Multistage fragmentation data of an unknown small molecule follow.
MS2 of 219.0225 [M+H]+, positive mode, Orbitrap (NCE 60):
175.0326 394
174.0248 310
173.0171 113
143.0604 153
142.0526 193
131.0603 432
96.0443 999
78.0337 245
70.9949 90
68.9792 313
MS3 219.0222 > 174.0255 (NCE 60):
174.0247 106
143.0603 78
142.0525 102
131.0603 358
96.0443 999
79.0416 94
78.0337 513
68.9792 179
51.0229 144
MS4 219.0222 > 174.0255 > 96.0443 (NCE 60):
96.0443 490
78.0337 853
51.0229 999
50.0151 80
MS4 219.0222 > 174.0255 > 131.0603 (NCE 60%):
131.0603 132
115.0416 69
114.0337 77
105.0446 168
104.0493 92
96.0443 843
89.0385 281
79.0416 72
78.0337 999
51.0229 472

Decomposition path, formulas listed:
C10H7N2O2S+ -(CHO2)-> C9H6N2S+
Q: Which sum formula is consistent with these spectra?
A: C10H6N2O2S
Q: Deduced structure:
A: O=C(O)c1cc2c(nc3ccccn32)s1
